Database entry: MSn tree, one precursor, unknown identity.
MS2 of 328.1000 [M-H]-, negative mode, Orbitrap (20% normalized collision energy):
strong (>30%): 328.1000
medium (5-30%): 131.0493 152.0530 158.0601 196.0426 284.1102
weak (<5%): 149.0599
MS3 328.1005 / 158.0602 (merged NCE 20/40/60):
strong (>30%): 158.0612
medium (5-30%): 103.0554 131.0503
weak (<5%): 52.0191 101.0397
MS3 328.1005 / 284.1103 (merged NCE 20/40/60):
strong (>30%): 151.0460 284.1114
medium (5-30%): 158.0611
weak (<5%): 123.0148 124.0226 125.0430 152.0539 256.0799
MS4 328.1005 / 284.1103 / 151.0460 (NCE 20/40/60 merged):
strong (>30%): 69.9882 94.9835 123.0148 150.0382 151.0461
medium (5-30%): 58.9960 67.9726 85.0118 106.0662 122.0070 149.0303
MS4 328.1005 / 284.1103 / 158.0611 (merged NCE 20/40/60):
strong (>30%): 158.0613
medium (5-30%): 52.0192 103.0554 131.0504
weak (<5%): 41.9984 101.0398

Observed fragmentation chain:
C18H18NO3S-, minus CO2 gives C17H18NOS-, minus C9H9O gives C8H9NS-
formula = C18H19NO3S
smiles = O=C(CCc1ccccc1)Nc1sc2c(c1C(=O)O)CCCC2
